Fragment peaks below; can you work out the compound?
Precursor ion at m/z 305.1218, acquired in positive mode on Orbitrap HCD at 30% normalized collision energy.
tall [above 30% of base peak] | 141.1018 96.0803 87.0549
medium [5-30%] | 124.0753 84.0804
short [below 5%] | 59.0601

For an [M+H]+ ion, the uncharged species has mass 305.1218 - 1.0073 = 304.1145 Da.
Accurate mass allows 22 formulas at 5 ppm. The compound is C12H15F3N4O2 (-0.6 ppm, 6 rings plus double bonds).
Fragment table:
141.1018 C7H13N2O+, loss of C5H3F3N2O
124.0753 C7H10NO+, loss of C5H6F3N3O
96.0803 C6H10N+, loss of C6H6F3N3O2
87.0549 C3H7N2O+, loss of C9H9F3N2O
84.0804 C5H10N+, loss of C7H6F3N3O2; tetrahydropyridinium (piperidine type)
Substructures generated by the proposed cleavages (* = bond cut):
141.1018 *C1CCN(CC(N)=O)CC1
124.0753 *C(=O)CN1CCC(*)CC1
96.0803 *CN1CCC(*)CC1
84.0804 *C1CCN(*)CC1
The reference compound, FC(F)(F)c1ccnc(OC2CCN(CC(N)=O)CC2)n1, has the formula C12H15F3N4O2.
Alternative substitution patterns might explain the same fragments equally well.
